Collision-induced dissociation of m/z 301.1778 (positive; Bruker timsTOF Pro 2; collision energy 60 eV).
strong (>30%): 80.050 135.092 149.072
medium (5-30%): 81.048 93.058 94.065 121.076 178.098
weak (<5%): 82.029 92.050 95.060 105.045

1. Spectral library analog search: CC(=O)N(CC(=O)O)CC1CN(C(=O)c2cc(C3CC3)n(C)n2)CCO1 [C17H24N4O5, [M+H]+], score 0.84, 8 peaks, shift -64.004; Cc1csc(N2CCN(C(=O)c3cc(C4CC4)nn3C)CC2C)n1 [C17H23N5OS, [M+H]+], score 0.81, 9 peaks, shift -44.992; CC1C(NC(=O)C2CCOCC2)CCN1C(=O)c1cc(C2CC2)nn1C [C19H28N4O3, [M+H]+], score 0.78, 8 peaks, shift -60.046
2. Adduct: [M+NH4]+
3. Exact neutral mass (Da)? 283.1433
4. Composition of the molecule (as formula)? C15H17N5O
5. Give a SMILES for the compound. Cn1ccnc1C1OCCC1CNc1cnccc1C#N
